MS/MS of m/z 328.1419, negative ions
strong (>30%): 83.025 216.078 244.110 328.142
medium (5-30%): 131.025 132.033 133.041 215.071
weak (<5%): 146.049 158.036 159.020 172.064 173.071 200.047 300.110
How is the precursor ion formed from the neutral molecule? [M-H]-. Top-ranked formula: C16H19N5O3. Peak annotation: 244.110 C13H14N3O2-, 216.078 C11H10N3O2-, 83.025 C3H3N2O-. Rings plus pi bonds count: 10. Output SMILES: CCOc1nc2cc(C(=O)NC(C)(C)c3noc(C)n3)ccc2[nH]1. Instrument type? Bruker timsTOF Pro 2. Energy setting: 20/40/60 eV combined. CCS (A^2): 190.0.
